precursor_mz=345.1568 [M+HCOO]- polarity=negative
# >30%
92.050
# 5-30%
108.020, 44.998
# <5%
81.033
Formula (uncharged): C16H20N4O2
Interpret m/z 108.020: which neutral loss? C13H19NO3
What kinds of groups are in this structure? urea; benzene ring; pyrazole
Structure, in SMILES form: O=C(Nc1ccccc1)Nc1cnn(CC2CCOCC2)c1
Which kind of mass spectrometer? Orbitrap ID-X
Which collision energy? 60% (normalized)
